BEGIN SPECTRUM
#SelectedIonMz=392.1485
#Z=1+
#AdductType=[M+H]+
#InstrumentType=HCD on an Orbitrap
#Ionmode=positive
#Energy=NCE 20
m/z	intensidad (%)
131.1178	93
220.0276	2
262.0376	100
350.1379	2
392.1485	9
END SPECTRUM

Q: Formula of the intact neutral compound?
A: C18H22ClN5O3
Q: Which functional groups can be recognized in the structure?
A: amide, alcohol, tertiary amine, benzene ring, piperazine, pyrazole, aryl chloride
Q: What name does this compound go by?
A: N-[2-(2-chlorophenyl)-4-[4-(2-hydroxyethyl)piperazine-1-carbonyl]pyrazol-3-yl]acetamide
Q: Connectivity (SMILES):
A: CC(=O)Nc1c(C(=O)N2CCN(CCO)CC2)cnn1-c1ccccc1Cl
